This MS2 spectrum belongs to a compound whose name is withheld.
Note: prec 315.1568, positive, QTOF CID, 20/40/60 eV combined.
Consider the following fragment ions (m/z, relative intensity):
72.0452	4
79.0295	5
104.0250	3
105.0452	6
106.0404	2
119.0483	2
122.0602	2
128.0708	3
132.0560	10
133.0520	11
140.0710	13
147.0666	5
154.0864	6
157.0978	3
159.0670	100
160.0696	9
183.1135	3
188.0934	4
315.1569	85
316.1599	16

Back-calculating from [M+H]+, 315.1568 - 1.0073 yields a neutral mass of 314.1495 Da.
Got 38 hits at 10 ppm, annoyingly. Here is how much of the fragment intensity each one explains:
C15H18N6O2 +1.3 ppm, 92%
C14H22N2O6 +5.5 ppm, 88%
C13H17F3N6 +9.1 ppm, 77%
C15H23FN2O2S +9.9 ppm, 92%
Tie-break: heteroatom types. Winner C15H18N6O2 (+1.3 ppm, RDBE 10); runner-up C15H23FN2O2S needs more element kinds.
Interpreting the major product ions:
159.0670 C8H7N4+, loss of C7H12N2O2
154.0864 C8H12NO2+, loss of C7H7N5
147.0666 C7H7N4+, loss of C8H12N2O2
140.0710 C7H10NO2+, loss of C8H9N5
133.0520 C6H5N4+, loss of C9H14N2O2
132.0560 C7H6N3+, loss of C8H13N3O2
105.0452 C6H5N2+, loss of C9H14N4O2
79.0295 C4H3N2+, loss of C11H16N4O2
72.0452 C3H6NO+, loss of C12H13N5O
Our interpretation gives 1-[1-(3-cyanopyrazin-2-yl)azetidin-3-yl]-N,N-dimethyl-5-oxopyrrolidine-3-carboxamide (C15H18N6O2): CN(C)C(=O)C1CC(=O)N(C2CN(c3nccnc3C#N)C2)C1
